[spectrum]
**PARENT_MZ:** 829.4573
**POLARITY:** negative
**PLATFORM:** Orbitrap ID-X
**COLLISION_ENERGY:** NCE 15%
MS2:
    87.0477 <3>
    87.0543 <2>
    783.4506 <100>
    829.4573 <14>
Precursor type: [M+HCOO]-
Monoisotopic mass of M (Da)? 784.4609
Molecular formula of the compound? C41H68O14
Main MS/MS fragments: 783.4506 C41H67O14-
What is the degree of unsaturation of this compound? 8
Class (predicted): Steroids and steroid derivatives / Steroidal glycosides
Give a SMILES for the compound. CC(C)(O)C1CCC(C)(C2C(O)CC3(C)C4CC(O)C5C(C)(C)C(OC6OCC(O)C(O)C6OC6OC(CO)C(O)C(O)C6O)CCC56CC46CCC23C)O1
Which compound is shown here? Astragaloside III
Found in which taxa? Astragalus mongholicus, Astragalus membranaceus, Astragalus sieversianus, among others
